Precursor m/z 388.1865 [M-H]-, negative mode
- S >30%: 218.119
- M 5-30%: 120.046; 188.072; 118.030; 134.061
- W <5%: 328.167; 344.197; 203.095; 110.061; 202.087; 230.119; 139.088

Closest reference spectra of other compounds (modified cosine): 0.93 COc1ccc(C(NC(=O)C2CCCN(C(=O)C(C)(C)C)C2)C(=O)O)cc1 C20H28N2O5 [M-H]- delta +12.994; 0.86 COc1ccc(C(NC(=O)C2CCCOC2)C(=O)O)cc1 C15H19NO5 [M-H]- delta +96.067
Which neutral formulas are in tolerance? C15H28ClN7O3 (-1.1 ppm), C20H27N3O5 (-3.3 ppm), C11H29FN7O5P (-3.6 ppm), C20H33ClFNOS (-4.5 ppm), C21H23N7O (-6.8 ppm); 75 CHNOPSFCl formulas within 10 ppm
What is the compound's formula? C20H27N3O5
What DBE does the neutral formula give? 9
Structural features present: carboxylic acid, amide, methoxy, urea, benzene ring, piperidine, pyrrolidine
Annotated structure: COc1ccc(C(NC(=O)C2CCCN(C(=O)N3CCCC3)C2)C(=O)O)cc1
Instrument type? Bruker timsTOF Pro 2
Which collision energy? 40 eV
Collision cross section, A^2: 201.5
